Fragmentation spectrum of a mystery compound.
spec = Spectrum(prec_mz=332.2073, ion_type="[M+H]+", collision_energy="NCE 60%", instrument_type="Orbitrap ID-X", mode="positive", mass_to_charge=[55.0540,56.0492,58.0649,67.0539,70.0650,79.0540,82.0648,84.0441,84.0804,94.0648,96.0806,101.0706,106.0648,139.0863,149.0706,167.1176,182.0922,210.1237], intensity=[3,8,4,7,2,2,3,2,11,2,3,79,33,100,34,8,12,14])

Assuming [M+H]+, subtracting the adduct gives 332.2073 - 1.0073 = 331.2000 Da for the neutral.
Of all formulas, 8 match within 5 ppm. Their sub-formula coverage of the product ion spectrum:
C12H26ClN9 +0.2 ppm, 38%
C12H25F4N5O +1.5 ppm, 33%
C16H29NO6 +1.6 ppm, 15%
C17H25N5O2 -2.4 ppm, 100%
C15H24F3N5 +5.0 ppm, 24%
Result: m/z 139.0863 explained (C7H11N2O+, C17H25N5O2); not explained (C12H26ClN9).
C17H25N5O2 is favoured by the fragmentation data (-2.4 ppm; RDBE 8).
Product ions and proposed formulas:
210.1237 C10H16N3O2+, loss of C7H10N2
149.0706 C8H9N2O+, loss of C9H17N3O
139.0863 C7H11N2O+, loss of C10H15N3O
106.0648 C7H8N+, loss of C10H18N4O2
101.0706 C4H9N2O+, loss of C13H17N3O
The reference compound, Cc1ncccc1CNC(=O)N1CCC(N2CCCNC2=O)CC1, has the formula C17H25N5O2.
